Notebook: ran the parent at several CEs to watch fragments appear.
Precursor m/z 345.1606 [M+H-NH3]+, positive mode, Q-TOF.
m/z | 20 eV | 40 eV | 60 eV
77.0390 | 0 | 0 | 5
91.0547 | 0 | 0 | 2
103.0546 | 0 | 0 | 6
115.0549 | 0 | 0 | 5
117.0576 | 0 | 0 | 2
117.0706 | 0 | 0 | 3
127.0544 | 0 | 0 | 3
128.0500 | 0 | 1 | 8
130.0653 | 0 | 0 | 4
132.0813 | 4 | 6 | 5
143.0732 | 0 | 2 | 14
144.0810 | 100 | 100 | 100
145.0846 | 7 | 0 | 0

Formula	C22H23N3O2
Smiles	Cn1cc(CCC(=O)N2Cc3ccccc3CC2C(N)=O)c2ccccc21
